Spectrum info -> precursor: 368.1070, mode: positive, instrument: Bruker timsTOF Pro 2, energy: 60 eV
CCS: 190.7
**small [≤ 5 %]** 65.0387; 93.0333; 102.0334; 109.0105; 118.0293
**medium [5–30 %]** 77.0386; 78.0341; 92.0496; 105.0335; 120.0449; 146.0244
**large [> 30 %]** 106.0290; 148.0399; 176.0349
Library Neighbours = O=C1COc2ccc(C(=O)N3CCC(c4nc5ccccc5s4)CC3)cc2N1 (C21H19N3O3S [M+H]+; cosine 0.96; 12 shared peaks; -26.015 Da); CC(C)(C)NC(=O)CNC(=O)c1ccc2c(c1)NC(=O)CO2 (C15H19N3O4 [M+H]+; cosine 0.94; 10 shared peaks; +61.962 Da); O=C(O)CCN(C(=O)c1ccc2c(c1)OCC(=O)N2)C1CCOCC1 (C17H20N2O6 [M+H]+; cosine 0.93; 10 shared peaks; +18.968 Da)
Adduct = [M+H]+
Formula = C19H17N3O3S
Groups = amide, lactam, benzene ring, thiazole
Smiles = O=C1COc2ccc(C(=O)NCCCc3nc4ccccc4s3)cc2N1
Name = N-[3-(1,3-benzothiazol-2-yl)propyl]-3-oxo-3,4-dihydro-2H-1,4-benzoxazine-6-carboxamide
